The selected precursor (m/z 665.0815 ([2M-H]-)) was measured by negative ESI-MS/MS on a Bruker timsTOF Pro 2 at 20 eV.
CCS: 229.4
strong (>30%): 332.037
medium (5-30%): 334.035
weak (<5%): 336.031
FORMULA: C13H16ClNO5S
FRAGMENTS: 332.037 C13H15ClNO5S-
